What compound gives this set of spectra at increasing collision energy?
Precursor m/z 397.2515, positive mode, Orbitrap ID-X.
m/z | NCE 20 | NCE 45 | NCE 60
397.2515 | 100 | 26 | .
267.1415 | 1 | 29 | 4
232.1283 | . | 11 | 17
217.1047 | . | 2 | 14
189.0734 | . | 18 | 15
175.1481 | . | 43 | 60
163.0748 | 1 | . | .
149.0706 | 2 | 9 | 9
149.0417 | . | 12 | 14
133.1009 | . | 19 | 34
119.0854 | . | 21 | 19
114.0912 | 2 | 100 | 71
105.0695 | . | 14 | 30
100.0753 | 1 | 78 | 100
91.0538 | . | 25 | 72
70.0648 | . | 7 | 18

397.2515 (C21H37N2O3S+) rules the low-energy spectrum, and 100.0753 (C5H10NO+) rules the high-energy one.
1. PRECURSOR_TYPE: [M+H]+
2. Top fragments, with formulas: 267.1415 C15H23O2S+, 232.1283 C15H20S+, 217.1047 C14H17S+, 189.0734 C12H13S+, 114.0912 C6H12NO+, 100.0753 C5H10NO+, 91.0538 C7H7+, 70.0648 C4H8N+
3. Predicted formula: C21H36N2O3S
4. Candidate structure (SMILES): CC(C)c1cc(C(C)C)c(S(=O)(=O)NCCN2CCOCC2)c(C(C)C)c1
5. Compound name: 2,4,6-triisopropyl-N-[2-(4-morpholinyl)ethyl]benzenesulfonamide
